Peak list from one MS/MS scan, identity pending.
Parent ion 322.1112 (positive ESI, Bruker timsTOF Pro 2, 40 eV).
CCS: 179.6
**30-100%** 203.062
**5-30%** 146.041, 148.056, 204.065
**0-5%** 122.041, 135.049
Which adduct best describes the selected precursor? [M+H]+. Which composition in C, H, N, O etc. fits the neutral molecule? C17H12FN5O. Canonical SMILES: Cc1cn(-c2ccc(F)cc2)nc1C(=O)Nc1ccncc1C#N.
